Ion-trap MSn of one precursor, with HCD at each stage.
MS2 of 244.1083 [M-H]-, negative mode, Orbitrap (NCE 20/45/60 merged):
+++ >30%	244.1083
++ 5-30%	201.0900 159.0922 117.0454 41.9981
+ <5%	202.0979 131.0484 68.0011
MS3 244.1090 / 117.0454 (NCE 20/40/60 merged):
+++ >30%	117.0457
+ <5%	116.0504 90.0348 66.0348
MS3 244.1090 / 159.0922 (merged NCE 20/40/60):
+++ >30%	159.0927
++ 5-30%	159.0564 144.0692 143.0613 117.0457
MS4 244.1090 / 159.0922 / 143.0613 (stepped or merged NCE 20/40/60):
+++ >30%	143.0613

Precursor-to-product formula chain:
C13H14N3O2-, minus C6H9NO2 gives C7H5N2-
C13H14N3O2-, minus C3H3NO2 gives C10H11N2-, minus CH4 gives C9H7N2-
formula: C13H15N3O2
class: Benzene and substituted derivatives / Anilides
smiles: CC1CC(=O)NN=C1c1ccc(NC(C)=O)cc1
